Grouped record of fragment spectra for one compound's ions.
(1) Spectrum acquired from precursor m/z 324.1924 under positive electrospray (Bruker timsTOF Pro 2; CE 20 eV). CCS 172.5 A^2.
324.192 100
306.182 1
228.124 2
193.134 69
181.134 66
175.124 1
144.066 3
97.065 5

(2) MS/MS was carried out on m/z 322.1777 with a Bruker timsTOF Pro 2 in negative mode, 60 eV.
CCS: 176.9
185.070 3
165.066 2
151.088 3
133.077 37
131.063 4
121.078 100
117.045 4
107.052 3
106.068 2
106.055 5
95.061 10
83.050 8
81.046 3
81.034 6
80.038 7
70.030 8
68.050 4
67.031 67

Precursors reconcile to 323.1851 from 324.1924 as [M+H]+, 323.1850 from 322.1777 as [M-H]-.
State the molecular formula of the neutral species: C16H25N3O4. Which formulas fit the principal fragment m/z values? from the [M-H]- precursor, 133.077 C8H9N2-; 121.078 C7H9N2-; 95.061 C5H7N2-; 83.050 C5H7O-; 67.031 C3H3N2-. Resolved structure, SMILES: CCn1nccc1C1OCCCC1CNC(=O)C1(CO)COC1.
